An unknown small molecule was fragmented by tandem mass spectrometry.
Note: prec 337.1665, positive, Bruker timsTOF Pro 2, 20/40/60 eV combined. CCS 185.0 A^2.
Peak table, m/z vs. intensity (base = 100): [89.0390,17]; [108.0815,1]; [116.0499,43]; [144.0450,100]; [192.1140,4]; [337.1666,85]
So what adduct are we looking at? [M+H]+. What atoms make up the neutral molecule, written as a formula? C19H20N4O2. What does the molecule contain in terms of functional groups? amide; nitrile; benzene ring; pyrrolidine. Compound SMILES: Cc1nnc(C23CCCC2CN(C(=O)c2ccc(C)c(C#N)c2)C3)o1.
